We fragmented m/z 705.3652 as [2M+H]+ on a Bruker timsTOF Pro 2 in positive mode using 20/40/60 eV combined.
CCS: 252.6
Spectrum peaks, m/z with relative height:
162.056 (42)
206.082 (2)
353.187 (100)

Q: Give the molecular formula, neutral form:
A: C21H24N2O3
Q: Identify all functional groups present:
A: amide; benzene ring; morpholine
Q: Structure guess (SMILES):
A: CC(=O)Nc1cccc(C(=O)N2CCOC(CCc3ccccc3)C2)c1
Q: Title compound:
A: N-{3-[2-(2-phenylethyl)morpholine-4-carbonyl]phenyl}acetamide
